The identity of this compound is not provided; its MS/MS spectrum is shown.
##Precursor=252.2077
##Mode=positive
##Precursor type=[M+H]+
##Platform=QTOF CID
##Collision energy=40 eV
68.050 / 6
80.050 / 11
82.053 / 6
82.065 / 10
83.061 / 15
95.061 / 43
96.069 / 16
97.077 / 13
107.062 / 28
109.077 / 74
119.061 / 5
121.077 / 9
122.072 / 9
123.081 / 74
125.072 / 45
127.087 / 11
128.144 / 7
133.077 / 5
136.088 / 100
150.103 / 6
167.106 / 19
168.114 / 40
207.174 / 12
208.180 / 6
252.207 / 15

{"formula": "C14H25N3O", "groups": "tertiary amine; morpholine; pyrazole", "name": "4-(3,3-dimethylbutyl)-2-(1-methyl-1H-pyrazol-4-yl)morpholine", "smiles": "Cn1cc(C2CN(CCC(C)(C)C)CCO2)cn1"}
